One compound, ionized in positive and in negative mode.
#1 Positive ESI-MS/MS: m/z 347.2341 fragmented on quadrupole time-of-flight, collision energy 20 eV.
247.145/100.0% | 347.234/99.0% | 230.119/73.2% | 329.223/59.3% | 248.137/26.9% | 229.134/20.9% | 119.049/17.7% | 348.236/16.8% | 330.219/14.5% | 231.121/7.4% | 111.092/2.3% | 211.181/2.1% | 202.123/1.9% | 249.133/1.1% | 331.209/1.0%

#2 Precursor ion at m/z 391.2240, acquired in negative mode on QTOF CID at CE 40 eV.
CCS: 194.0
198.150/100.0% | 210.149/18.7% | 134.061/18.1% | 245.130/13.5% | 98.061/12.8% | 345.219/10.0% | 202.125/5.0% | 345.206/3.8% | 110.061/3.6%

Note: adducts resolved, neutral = 346.2268 from 347.2341 as [M+H]+, 346.2258 from 391.2240 as [M+HCOO]-.
Formula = C20H30N2O3
Fragments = from the [M+H]+ precursor, 329.223 C20H29N2O2+; 247.145 C14H19N2O2+; 230.119 C14H16NO2+; 229.134 C14H17N2O+; 119.049 C8H7O+
Name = N-(1-hydroxy-3-methylpentan-3-yl)-1-(4-methylbenzoyl)piperidine-3-carboxamide
Smiles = CCC(C)(CCO)NC(=O)C1CCCN(C(=O)c2ccc(C)cc2)C1
